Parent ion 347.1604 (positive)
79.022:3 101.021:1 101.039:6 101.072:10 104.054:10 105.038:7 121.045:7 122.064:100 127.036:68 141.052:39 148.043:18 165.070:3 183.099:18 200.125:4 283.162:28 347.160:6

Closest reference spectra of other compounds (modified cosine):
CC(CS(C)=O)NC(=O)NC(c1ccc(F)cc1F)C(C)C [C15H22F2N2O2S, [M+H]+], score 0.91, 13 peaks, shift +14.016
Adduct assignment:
[M+H]+
Which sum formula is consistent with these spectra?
C16H24F2N2O2S
Give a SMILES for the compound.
CC(CS(C)=O)NC(=O)NC(c1ccc(F)cc1F)C(C)(C)C
Library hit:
1-[1-(2,4-difluorophenyl)-2,2-dimethylpropyl]-3-(1-methanesulfinylpropan-2-yl)urea
Instrument:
Bruker timsTOF Pro 2
Which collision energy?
20/40/60 eV combined
Collision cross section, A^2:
178.4
